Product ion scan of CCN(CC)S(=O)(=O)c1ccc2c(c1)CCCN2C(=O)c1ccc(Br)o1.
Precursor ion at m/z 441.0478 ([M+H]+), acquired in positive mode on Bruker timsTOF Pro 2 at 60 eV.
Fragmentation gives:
over 30%: 172.924 [C5H2BrO2+]
5 to 30%: 116.934 [C3H2Br+]; 154.065; 168.082; 169.090; 196.076 [C13H10NO+]; 197.084; 303.998
up to 5%: 167.073
CCS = 193.5
